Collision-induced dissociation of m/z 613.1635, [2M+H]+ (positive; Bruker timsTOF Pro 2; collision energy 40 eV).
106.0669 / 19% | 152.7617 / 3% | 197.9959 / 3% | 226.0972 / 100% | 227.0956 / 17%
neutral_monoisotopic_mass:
306.0787
Assigned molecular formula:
C13H14N4O3S
Can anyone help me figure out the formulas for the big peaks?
226.0972 C13H12N3O+
What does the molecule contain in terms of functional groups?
amide, sulfonamide, benzene ring
Structure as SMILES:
NS(=O)(=O)Cc1ccc(NC(=O)c2cnc(C)cn2)cc1
